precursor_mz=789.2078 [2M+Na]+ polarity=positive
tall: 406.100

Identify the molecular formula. C20H18FN3O2S. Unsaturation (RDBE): 13. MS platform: Bruker timsTOF Pro 2. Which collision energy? 40 eV. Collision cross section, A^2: 269.8.
